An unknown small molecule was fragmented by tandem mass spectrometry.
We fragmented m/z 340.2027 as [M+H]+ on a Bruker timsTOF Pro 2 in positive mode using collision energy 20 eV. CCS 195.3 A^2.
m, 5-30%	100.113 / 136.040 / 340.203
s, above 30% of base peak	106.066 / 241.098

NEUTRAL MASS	339.1947
PRECURSOR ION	C20H26N3O2+
FRAGMENTS	241.098 C14H13N2O2+; 136.040 C7H6NO2+; 106.066 C7H8N+; 100.113 C6H14N+
FORMULA	C20H25N3O2
RDBE	10
GROUPS	amide; tertiary amine; benzene ring; pyridine
SMILES	Cc1cc(=O)[nH]cc1C(=O)Nc1ccc(CN2CCCCCC2)cc1
